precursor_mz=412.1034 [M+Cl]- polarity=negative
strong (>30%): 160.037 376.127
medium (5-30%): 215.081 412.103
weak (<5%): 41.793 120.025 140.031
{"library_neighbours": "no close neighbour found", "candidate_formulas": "C19H18F3N3O2 (-3.0 ppm), C11H20ClN9O4 (+3.5 ppm), C11H20ClF4N7O (-3.7 ppm), C12H27NO10S (-4.2 ppm); 55 CHNOPSFCl formulas within 5 ppm", "formula": "C19H18F3N3O2", "smiles": "O=C(NCC1CC(=O)N(c2ccccc2)C1)Nc1ccccc1C(F)(F)F", "instrument": "Orbitrap ID-X", "collision_energy": "stepped or merged NCE 15/20/60"}
